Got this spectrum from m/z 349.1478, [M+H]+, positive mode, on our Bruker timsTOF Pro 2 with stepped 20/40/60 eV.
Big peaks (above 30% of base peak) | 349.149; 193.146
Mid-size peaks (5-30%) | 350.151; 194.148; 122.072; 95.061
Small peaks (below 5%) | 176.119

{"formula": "C17H18F2N4O2", "smiles": "N1(c2cc(C)ncn2)CCC(NC(=O)c2c(O)cc(F)cc2F)CC1"}
